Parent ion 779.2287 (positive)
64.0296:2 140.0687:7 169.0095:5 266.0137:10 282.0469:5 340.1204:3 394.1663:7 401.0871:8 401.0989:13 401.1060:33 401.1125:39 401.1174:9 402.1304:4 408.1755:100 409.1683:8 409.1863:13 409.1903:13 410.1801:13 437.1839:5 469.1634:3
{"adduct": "[2M+Na]+", "formula": "C19H17F3N2O3", "rdbe": "11", "groups": "ester; amide; methoxy; benzene ring; pyridine; trifluoromethyl", "smiles": "COC(=O)C1c2ccccc2CCN1C(=O)c1ccc(C(F)(F)F)nc1C", "instrument": "Bruker timsTOF Pro 2", "collision_energy": "60 eV", "ccs": "273.2"}
